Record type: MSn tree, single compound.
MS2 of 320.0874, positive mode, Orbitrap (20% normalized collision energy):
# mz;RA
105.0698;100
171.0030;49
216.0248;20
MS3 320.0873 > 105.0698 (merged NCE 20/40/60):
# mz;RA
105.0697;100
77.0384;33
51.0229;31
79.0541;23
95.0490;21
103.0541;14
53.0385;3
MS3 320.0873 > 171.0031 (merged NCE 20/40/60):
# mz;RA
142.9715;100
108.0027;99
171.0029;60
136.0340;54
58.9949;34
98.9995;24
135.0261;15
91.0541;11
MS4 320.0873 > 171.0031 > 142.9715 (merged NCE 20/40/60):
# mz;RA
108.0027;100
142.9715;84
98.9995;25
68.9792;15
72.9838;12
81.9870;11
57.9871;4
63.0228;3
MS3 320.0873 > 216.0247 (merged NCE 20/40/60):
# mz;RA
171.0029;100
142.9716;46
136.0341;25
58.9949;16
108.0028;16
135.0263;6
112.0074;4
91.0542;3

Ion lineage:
C17H19ClNOS+ -(C9H10ClNOS)-> C8H9+
C17H19ClNOS+ -(C9H11NO)-> C8H8ClS+ -(C2H4)-> C6H4ClS+
C17H19ClNOS+ -(C8H8)-> C9H11ClNOS+
1. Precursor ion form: [M+H]+
2. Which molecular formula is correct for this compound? C17H18ClNOS
3. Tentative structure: CC(Sc1ccc(Cl)cc1)C(=O)NC(C)c1ccccc1
